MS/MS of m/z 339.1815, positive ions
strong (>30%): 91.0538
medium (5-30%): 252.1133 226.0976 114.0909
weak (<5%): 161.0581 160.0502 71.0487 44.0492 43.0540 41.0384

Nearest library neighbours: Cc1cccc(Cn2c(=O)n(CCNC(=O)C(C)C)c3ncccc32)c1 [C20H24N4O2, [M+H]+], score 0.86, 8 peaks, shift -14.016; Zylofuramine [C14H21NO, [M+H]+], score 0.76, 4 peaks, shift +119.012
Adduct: [M+H]+
Formula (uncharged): C19H22N4O2
Note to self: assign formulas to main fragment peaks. 252.1133 C15H14N3O+; 226.0976 C13H12N3O+; 114.0909 C6H12NO+; 91.0538 C7H7+; 71.0487 C4H7O+; 44.0492 C2H6N+
What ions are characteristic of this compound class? 91.0538 = benzyl/tropylium
Proposed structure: CCCC(=O)NCCn1c(=O)n(Cc2ccccc2)c2cccnc21
Library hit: N-(2-{1-BENZYL-2-OXO-1H,2H,3H-IMIDAZO[4,5-B]PYRIDIN-3-YL}ETHYL)BUTANAMIDE
Instrument: Orbitrap ID-X
Energy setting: NCE 60%
